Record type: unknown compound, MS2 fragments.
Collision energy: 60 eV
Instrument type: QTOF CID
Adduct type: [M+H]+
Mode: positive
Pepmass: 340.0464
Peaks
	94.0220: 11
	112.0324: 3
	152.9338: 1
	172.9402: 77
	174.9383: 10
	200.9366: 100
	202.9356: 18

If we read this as [M+H]+, the neutral should be 340.0464 - 1.0073 = 339.0391 Da.
The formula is C14H15BrFN3O (+2.6 ppm, RDBE 8).
Annotated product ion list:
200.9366 C7H3BrFO+, loss of C7H13N3
172.9402 C6H3BrF+, loss of C8H13N3O
94.0220 C6H3F+, loss of C8H13BrN3O
Explained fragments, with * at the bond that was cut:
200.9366 *C(=O)c1cc(F)ccc1Br
172.9402 *c1cc(F)ccc1Br
94.0220 *c1ccc(F)cc1*
Matched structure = 2-bromo-5-fluoro-N-[3-(1H-imidazol-1-yl)-2-methylpropyl]benzamide, C14H15BrFN3O, CC(CNC(=O)c1cc(F)ccc1Br)Cn1ccnc1
